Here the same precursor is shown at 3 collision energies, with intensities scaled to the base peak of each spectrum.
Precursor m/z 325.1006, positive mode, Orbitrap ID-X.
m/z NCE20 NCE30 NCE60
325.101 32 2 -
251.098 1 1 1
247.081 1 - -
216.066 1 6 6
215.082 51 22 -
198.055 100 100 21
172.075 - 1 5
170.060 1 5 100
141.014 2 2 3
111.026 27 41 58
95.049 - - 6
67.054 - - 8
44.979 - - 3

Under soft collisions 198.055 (C12H8NO2+) leads; under hard collisions 170.060 (C11H8NO+) leads.
{"adduct": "[M+H]+", "fragments": "215.082 C12H11N2O2+; 198.055 C12H8NO2+; 170.060 C11H8NO+; 111.026 C6H7S+", "formula": "C18H16N2O2S", "smiles": "O=C(NCCc1cccs1)c1cccc(Oc2ccccn2)c1"}
